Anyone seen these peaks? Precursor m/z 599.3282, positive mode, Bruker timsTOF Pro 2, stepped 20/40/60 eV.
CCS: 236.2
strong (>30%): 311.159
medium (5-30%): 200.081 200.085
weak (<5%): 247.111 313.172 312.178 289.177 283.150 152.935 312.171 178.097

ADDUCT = [2M+Na]+
FORMULA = C14H20N6O
SMILES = CCn1c(C)nnc1CN1CCCC1c1ccc(O)nn1
